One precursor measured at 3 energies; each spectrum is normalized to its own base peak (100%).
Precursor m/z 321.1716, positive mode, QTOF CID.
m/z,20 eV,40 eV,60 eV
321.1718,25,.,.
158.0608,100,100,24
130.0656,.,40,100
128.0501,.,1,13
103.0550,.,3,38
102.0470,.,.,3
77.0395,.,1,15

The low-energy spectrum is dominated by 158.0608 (C10H8NO+), the high-energy spectrum by 130.0656 (C9H8N+).
{"adduct": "[M+H]+", "fragments": "158.0608 C10H8NO+; 130.0656 C9H8N+; 128.0501 C9H6N+; 77.0395 C6H5+", "formula": "C19H20N4O", "name": "1-methyl-N-[2-(pyrrolidin-1-yl)pyridin-3-yl]-1H-indole-6-carboxamide", "smiles": "Cn1ccc2ccc(C(=O)Nc3cccnc3N3CCCC3)cc21"}
